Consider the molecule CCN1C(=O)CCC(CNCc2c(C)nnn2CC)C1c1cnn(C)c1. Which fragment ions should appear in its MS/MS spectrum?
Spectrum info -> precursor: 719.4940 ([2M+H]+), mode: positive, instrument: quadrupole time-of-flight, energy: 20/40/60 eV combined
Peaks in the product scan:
360.251 77
220.146 8
208.144 17
163.088 3
153.114 100
124.087 7
Ion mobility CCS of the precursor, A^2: 269.6
